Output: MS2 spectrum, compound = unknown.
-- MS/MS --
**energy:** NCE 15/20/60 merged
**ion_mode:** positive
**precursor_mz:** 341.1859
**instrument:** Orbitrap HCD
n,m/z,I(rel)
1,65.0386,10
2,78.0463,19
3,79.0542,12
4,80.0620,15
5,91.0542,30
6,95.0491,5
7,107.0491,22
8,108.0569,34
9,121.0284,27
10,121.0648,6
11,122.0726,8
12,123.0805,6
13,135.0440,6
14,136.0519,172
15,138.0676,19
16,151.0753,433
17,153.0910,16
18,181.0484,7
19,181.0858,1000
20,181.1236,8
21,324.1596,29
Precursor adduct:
[M+H]+
Write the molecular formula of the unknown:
C20H24N2O3
Enter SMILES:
COc1cc(OC)c(OC)cc1CNCCc1c[nH]c2ccccc12
